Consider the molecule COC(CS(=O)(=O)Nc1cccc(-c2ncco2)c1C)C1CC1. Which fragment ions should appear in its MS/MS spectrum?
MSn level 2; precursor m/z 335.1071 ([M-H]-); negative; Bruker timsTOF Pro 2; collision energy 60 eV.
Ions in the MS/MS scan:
130.053 54
131.017 33
131.060 68
143.061 100
145.077 16
171.057 39
172.065 23
173.072 53
CCS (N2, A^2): 179.3
